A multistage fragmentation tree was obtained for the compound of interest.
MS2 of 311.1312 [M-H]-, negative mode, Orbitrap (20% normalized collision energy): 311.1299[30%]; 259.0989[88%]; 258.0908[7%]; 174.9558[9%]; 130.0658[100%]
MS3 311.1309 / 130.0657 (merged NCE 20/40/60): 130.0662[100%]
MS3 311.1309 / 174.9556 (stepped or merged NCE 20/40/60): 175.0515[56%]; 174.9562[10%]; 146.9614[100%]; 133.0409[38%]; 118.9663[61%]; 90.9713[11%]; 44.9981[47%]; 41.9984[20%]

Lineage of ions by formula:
C17H16FN4O-, minus C8H8FN3O gives C9H8N-
{"formula": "C17H17FN4O", "smiles": "c1ccc(F)c(C(C)(CNc2ncnc3ncccc23)OC)c1"}
